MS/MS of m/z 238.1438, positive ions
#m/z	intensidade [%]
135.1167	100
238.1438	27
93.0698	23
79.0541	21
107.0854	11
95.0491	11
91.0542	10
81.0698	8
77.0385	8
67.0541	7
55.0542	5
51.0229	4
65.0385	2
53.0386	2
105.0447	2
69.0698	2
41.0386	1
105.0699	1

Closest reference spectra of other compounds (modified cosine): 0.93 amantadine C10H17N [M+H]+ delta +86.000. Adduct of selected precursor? [M+H]+. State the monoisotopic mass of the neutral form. 237.1365. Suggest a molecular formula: C13H19NO3. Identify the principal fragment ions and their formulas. 135.1167 C10H15+; 107.0854 C8H11+; 93.0698 C7H9+; 81.0698 C6H9+; 79.0541 C6H7+. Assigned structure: O=C(O)CNC(=O)C12CC3CC(CC(C3)C1)C2. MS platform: Orbitrap ID-X, MSn scans merged into one pseudo-MS2. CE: merged NCE 15/20/30/40/60.
